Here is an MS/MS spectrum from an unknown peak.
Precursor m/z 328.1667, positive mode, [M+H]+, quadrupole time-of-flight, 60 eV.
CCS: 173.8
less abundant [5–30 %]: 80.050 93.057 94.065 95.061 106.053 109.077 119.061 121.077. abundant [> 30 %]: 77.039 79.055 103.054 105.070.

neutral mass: 327.1583
precursor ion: C18H22N3O3+
fragments: 105.070 C8H9+; 79.055 C6H7+; 77.039 C6H5+
diagnostic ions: 77.039 = phenyl
formula: C18H21N3O3
rdbe: 10
groups: carboxylic acid; lactam; benzene ring; pyrazole
smiles: Cn1cc(C2C(C(=O)O)CCC(=O)N2CCc2ccccc2)cn1
